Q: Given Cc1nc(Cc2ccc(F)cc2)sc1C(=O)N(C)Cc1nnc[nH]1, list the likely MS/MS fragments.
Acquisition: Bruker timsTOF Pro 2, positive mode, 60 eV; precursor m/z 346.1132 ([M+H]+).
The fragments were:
+ 0-5%	70.9955	83.0299	153.0175	165.0171	206.0438 [C11H9FNS+]
++ 5-30%	82.0405	112.0219 [C5H6NS+]	121.0456	162.0717
+++ 30-100%	109.0451 [C7H6F+]
